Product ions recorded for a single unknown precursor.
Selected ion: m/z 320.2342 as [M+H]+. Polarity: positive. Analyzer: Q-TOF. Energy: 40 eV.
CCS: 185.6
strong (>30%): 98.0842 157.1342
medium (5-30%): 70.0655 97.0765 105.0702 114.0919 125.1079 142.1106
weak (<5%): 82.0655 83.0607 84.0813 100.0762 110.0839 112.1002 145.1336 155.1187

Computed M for [M+H]+: 320.2342 - 1.0073 = 319.2269
How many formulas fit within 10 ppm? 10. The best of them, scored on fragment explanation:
C15H30FN3O3 -0.6 ppm, 97%
C18H29N3O2 +3.0 ppm, 99%
C15H33N3O2S -7.6 ppm, 97%
Result: C18H29N3O2 (+3.0 ppm, RDBE 6). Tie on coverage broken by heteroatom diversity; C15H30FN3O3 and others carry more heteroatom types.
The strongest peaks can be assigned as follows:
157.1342 C8H17N2O+, loss of C10H13NO
142.1106 C7H14N2O+, loss of C11H16NO
114.0919 C6H12NO+, loss of C12H18N2O
98.0842 C5H10N2+, loss of C13H20NO2
97.0765 C5H9N2+, loss of C13H21NO2
Fragments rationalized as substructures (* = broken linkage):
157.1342 *CN1CCN(CCOC)CC1
142.1106 *N1CCN(CCOC)CC1
Output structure COCCN1CCN(CCC(=O)NC(C)c2ccccc2)CC1, formula C18H29N3O2.
The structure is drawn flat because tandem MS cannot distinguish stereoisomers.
